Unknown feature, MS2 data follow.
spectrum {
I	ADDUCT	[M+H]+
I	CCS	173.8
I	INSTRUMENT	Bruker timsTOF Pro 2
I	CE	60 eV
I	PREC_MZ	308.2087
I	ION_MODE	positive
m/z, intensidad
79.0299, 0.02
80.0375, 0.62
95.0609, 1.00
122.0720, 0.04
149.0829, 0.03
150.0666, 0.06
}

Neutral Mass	307.2008
Precursor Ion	C15H26N5O2+
Fragments	150.0666 C7H8N3O+, 95.0609 C5H7N2+, 80.0375 C4H4N2+
Formula	C15H25N5O2
Rdbe	6
Groups	amide, methoxy, tertiary amine
Smiles	COCCN1CCCN(C(=O)c2cnc(N(C)C)cn2)CC1
Name	5-[4-(2-methoxyethyl)-1,4-diazepane-1-carbonyl]-N,N-dimethylpyrazin-2-amine
